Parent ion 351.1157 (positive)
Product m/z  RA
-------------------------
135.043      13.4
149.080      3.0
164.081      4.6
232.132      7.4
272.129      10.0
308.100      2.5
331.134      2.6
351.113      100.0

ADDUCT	[M+Na]+
FORMULA	C15H21FN2O3S
SMILES	CC1CCN(C(=O)CN(c2cccc(F)c2)S(C)(=O)=O)CC1
NAME	N-(3-fluorophenyl)-N-[2-(4-methylpiperidin-1-yl)-2-oxoethyl]methanesulfonamide
INSTRUMENT	Orbitrap ID-X
COLLISION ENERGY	NCE 20
